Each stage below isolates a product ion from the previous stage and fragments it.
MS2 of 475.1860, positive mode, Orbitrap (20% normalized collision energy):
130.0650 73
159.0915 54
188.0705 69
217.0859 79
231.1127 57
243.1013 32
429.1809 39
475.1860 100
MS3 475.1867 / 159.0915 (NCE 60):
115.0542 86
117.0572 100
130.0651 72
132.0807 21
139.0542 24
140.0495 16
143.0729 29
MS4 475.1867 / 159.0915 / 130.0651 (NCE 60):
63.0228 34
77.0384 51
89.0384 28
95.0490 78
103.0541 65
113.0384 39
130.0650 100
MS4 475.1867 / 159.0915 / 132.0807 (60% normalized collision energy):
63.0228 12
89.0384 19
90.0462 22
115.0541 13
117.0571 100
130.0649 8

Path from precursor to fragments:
C27H27N2O6+, minus C17H16O6 gives C10H11N2+, minus CH3N gives C9H8N+
C27H27N2O6+, minus C17H16O6 gives C10H11N2+, minus CHN gives C9H10N+
Question: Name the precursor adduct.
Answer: [M+H]+
Question: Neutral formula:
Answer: C27H26N2O6
Question: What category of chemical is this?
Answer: Carboxylic acids and derivatives
Question: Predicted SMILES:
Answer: Cc1cc(OC(C)C(=O)NC(Cc2c[nH]c3ccccc23)C(=O)O)c2c3c(c(=O)oc2c1)CCC3
Question: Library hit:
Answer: EiM07-17202
